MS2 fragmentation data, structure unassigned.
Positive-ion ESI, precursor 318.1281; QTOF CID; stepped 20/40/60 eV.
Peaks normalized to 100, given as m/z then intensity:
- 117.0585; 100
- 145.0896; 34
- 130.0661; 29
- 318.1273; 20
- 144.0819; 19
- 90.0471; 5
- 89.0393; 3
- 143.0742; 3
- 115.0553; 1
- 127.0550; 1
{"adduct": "[M+H]+", "neutral_mass": "317.1198", "precursor_ion": "C16H20N3O2S+", "formula": "C16H19N3O2S", "groups": "aniline nitrogen, sulfonamide, benzene ring, imidazole", "smiles": "CC(C)c1nc(S(=O)(=O)N2CC3(CC3)c3ccccc32)c[nH]1"}
